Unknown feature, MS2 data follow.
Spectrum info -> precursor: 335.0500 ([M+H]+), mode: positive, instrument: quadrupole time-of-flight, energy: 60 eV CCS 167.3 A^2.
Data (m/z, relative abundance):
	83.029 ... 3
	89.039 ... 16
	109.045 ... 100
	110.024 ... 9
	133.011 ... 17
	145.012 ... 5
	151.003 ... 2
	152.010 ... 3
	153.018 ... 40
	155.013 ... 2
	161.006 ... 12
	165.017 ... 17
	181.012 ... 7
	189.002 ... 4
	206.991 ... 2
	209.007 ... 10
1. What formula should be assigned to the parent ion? C15H12FN2O4S+
2. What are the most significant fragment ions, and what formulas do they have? 165.017 C9H6FS+, 133.011 C8H5S+, 109.045 C7H6F+
3. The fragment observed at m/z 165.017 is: C9H6FS+
4. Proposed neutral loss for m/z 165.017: C6H6N2O4
5. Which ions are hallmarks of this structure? 109.045 = fluorobenzyl
6. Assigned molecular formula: C15H11FN2O4S
7. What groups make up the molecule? carboxylic acid; amide; benzene ring; thiophene; aryl fluoride
8. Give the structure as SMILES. C(=O)(NCc1c(C(=O)O)sc2cccc(F)c12)c1ncoc1C
